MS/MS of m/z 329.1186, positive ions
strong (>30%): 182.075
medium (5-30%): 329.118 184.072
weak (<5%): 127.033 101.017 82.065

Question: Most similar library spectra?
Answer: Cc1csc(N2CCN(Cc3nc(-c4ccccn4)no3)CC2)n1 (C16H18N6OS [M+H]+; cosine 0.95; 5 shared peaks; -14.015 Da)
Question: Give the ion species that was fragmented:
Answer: [M+H]+
Question: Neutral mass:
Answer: 328.1106
Question: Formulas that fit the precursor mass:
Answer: C12H23ClFN2O3P (-1.7 ppm), C15H16N6OS (+2.1 ppm), C12H20N6OS2 (-8.2 ppm); 66 CHNOPSFCl formulas within 10 ppm
Question: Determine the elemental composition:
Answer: C15H16N6OS
Question: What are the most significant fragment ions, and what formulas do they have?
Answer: 182.075 C8H12N3S+, 127.033 C5H7N2S+, 82.065 C5H8N+
Question: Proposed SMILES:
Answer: c1ccc(-c2noc(CN3CCN(c4nccs4)CC3)n2)nc1
Question: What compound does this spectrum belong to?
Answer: 1-{[3-(pyridin-2-yl)-1,2,4-oxadiazol-5-yl]methyl}-4-(1,3-thiazol-2-yl)piperazine
Question: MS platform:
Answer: Bruker timsTOF Pro 2
Question: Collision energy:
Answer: 20 eV
Question: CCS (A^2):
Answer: 166.6
